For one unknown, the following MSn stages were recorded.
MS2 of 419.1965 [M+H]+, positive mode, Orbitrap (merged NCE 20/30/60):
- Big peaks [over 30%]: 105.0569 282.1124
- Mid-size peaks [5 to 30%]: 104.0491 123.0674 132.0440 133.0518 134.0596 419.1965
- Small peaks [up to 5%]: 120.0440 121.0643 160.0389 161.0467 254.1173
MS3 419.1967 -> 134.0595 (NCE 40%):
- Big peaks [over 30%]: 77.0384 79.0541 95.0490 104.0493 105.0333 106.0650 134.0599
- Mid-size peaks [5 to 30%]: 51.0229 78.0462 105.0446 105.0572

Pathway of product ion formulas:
C25H27N2O4+ -(C17H19NO3)-> C8H8NO+
1. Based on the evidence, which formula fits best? C25H26N2O4
2. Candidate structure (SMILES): CCOc1ccccc1NC(=O)c1cccc(NC(=O)COc2c(C)cccc2C)c1
